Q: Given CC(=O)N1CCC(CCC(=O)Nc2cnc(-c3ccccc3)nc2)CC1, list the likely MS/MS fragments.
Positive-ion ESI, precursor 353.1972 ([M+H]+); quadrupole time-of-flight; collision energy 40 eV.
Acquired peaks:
tall [> 30 %]: 172.087; 140.108
medium [5–30 %]: 311.187; 138.092; 122.097
short [≤ 5 %]: 294.161; 282.161; 191.118; 174.103; 157.077; 145.077; 97.065; 96.082; 95.086; 82.066
CCS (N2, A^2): 187.3
